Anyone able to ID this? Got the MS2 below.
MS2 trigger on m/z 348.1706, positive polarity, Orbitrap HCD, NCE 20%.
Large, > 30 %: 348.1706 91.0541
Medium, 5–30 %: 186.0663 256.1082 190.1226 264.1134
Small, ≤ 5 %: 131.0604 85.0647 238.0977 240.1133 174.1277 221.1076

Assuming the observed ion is [M+H]+, M is 348.1706 - 1.0073 = 347.1633 Da.
Filtering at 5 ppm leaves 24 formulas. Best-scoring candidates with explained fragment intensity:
C21H21N3O2 -0.2 ppm, 100%
C12H23FN7O2P -0.5 ppm, 100%
C18H22FN3O3 -3.4 ppm, 89%
C14H18FN9O +4.3 ppm, 87%
Candidate C21H21N3O2 preferred (-0.2 ppm, RDBE 13); candidates such as C12H23FN7O2P achieve the same coverage only with more heteroatom kinds.
Peak-by-peak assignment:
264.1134 C16H14N3O+, loss of C5H8O
256.1082 C14H14N3O2+, loss of toluene (C7H8)
190.1226 C12H16NO+, loss of C9H6N2O
186.0663 C10H8N3O+, loss of C11H14O
131.0604 C8H7N2+, loss of C13H15NO2
91.0541 C7H7+, loss of C14H15N3O2; benzyl/tropylium
85.0647 C5H9O+, loss of C16H13N3O
Substructures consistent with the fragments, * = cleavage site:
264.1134 *N(Cc1ccccc1)C(=O)c1nccc2cccnc12
256.1082 *N(CC1CCCO1)C(=O)c1nccc2cccnc12
190.1226 *N(Cc1ccccc1)CC1CCCO1
131.0604 *c1nccc2cccnc12
Formula C21H21N3O2 - structure O=C(c1nccc2cccnc12)N(Cc1ccccc1)CC1CCCO1.
